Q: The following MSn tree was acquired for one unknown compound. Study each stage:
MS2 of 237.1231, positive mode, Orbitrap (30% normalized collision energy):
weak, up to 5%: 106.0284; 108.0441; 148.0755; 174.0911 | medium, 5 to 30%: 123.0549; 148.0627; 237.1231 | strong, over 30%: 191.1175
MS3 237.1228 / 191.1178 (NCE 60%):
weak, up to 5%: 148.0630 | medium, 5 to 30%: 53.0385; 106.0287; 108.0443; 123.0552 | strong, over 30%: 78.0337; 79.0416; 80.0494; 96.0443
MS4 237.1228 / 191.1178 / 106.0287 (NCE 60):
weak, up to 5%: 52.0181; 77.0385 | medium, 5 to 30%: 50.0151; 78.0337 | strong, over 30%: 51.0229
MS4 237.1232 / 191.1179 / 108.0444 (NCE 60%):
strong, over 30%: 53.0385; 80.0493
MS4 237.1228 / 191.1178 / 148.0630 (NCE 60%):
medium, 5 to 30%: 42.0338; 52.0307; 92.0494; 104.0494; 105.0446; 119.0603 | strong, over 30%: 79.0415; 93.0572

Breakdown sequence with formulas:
C12H17N2O3+, minus CH2O2 gives C11H15N2O+, minus C5H11N gives C6H4NO+
C12H17N2O3+, minus CH2O2 gives C11H15N2O+, minus C5H9N gives C6H6NO+
C12H17N2O3+, minus CH2O2 gives C11H15N2O+, minus C3H7 gives C8H8N2O+
Adduct	[M+H]+
Formula	C12H16N2O3
Smiles	CC(C)C(C)(NC(=O)c1cccnc1)C(=O)O
